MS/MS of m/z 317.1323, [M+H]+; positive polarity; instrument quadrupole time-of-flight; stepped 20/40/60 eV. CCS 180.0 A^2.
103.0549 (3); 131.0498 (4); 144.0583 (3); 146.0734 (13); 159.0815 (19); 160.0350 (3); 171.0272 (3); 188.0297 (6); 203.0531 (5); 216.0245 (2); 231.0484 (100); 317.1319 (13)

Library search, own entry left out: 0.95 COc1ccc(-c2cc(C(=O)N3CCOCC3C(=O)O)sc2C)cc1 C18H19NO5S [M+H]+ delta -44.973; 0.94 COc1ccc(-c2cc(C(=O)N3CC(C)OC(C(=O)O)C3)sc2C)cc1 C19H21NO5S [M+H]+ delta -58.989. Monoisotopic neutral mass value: 316.1245. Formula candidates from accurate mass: C9H22ClFN6OS (+0.6 ppm), C17H20N2O2S (+1.5 ppm), C14H21FN2O3S (-2.1 ppm), C15H19F3N2S (+9.2 ppm); 52 CHNOPSFCl formulas within 10 ppm. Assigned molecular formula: C17H20N2O2S. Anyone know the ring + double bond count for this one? 9. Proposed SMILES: COc1ccc(-c2cc(C(=O)N3CCC(N)C3)sc2C)cc1. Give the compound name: 1-[4-(4-methoxyphenyl)-5-methylthiophene-2-carbonyl]pyrrolidin-3-amine.
